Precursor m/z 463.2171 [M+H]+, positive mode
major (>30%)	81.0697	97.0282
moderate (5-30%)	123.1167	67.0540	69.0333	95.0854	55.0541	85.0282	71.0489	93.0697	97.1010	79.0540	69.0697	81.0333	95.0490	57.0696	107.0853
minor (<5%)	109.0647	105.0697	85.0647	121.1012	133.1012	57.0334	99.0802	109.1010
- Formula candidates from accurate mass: C20H36Cl2N6S (-0.2 ppm), C21H34O11 (-0.6 ppm), C23H28F6N2O (-1.6 ppm), C14H30F3N8O4P (+4.0 ppm), C20H38ClF3N2S2 (-4.1 ppm); 94 CHNOPSFCl formulas within 5 ppm
- Top-ranked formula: C21H34O11
- Major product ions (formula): 69.0697 C5H9+, 57.0696 C4H9+, 57.0334 C3H5O+
- Instrument: Orbitrap ID-X
- Which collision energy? NCE 60
